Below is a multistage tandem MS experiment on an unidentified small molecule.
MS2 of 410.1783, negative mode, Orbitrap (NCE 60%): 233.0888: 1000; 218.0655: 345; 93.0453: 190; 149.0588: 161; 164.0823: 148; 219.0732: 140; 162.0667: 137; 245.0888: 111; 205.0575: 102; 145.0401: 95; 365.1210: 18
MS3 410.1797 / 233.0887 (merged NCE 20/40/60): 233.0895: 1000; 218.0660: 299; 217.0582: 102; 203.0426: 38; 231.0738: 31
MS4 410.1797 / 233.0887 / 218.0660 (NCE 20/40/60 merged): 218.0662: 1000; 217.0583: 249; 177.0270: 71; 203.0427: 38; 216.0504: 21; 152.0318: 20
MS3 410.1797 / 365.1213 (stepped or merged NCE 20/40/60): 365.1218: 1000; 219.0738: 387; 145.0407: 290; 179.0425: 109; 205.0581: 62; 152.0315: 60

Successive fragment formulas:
C22H22F2N5O-, minus C9H11N3O gives C13H11F2N2-, minus CH3 gives C12H8F2N2-
C22H22F2N5O-, minus C2H7N gives C20H15F2N4O-
adduct	[M-H]-
formula	C22H23F2N5O
smiles	CN(C)C(=O)c1cccnc1N1CCC(c2ncc(-c3ccc(F)c(F)c3)[nH]2)CC1
